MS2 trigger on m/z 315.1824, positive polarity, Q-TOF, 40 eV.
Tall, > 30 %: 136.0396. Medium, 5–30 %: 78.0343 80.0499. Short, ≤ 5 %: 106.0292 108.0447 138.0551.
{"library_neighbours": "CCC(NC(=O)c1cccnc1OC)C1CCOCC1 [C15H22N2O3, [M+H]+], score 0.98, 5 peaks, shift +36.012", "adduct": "[M+H]+", "formula": "C17H22N4O2", "fragments": "136.0396 C7H6NO2+; 106.0292 C6H4NO+; 80.0499 C5H6N+; 78.0343 C5H4N+", "smiles": "CCn1cc(C2CCN(C(=O)c3cccnc3OC)CC2)cn1"}
